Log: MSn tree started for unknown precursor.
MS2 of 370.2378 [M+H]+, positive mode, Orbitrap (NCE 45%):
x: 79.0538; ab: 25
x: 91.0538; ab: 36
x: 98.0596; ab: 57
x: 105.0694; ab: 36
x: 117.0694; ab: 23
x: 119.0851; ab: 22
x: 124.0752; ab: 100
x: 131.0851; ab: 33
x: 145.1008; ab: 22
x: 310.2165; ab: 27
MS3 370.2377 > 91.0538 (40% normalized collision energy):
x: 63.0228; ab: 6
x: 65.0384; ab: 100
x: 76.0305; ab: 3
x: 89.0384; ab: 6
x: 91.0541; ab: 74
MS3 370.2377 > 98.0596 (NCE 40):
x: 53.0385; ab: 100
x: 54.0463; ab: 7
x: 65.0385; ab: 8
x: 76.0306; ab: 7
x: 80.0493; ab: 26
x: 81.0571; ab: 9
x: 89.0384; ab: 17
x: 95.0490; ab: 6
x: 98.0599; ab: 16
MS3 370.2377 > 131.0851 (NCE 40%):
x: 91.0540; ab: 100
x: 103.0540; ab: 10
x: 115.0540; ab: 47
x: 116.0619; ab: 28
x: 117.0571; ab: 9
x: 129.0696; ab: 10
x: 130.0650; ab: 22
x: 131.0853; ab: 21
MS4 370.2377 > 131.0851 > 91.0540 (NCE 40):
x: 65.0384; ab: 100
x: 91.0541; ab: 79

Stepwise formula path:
C23H32NO3+ -(C16H25NO3)-> C7H7+
C23H32NO3+ -(C18H24O2)-> C5H8NO+
C23H32NO3+ -(C13H21NO3)-> C10H11+ -(C3H4)-> C7H7+
{"formula": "C23H31NO3", "class": "Steroid esters", "smiles": "C#CC1(OC(C)=O)CCC2C3CCC4=CC(=NO)CCC4C3CCC21CC", "name": "Norgestimate"}
